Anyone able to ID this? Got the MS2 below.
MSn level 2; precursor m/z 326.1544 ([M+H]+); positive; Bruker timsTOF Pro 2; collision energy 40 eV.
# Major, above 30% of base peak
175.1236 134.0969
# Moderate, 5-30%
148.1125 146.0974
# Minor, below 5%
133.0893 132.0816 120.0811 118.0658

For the [M+H]+ case the neutral comes to 326.1544 - 1.0073 = 325.1471 Da.
Within 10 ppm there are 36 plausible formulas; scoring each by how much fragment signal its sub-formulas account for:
C15H21ClFN5 +0.5 ppm, 100%
C10H18F3N7O2 -0.9 ppm, 100%
C15H23N3O3S +3.4 ppm, 100%
C16H16FN7 +6.2 ppm, 100%
C12H19N7O4 -8.4 ppm, 100%
While C15H23N3O3S and C16H16FN7 explain an equal share of the peaks, the assignment goes to C15H23N3O3S (+3.4 ppm, RDBE 6).
Interpreting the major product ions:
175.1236 C11H15N2+, loss of C4H9NO3S
148.1125 C10H14N+, loss of C5H10N2O3S
146.0974 C10H12N+, loss of C5H12N2O3S
134.0969 C9H12N+, loss of C6H12N2O3S
133.0893 C9H11N+, loss of C6H13N2O3S
Our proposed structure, Cc1cccc(N2CCN(S(=O)(=O)N3CCOCC3)CC2)c1, matches the formula C15H23N3O3S.
